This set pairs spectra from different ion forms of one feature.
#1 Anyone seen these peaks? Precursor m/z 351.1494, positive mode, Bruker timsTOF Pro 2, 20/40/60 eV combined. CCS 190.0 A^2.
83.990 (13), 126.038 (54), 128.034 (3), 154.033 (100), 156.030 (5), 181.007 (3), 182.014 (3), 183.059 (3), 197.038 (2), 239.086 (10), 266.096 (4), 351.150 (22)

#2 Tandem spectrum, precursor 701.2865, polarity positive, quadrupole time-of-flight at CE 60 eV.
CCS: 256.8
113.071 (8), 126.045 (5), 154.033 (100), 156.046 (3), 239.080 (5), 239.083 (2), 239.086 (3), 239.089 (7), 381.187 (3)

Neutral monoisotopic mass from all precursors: 350.1421 from 351.1494 as [M+H]+; 350.1396 from 701.2865 as [2M+H]+.
1. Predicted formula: C16H22N4O3S
2. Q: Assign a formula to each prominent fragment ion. from the [M+H]+ precursor, 239.086 C11H15N2O2S+, 183.059 C8H11N2OS+, 154.033 C7H8NOS+, 126.038 C6H8NS+, 83.990 C3H2NS+
3. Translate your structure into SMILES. CC(C)c1nnc(C2COCCN2C(=O)c2cnc(C(C)C)s2)o1
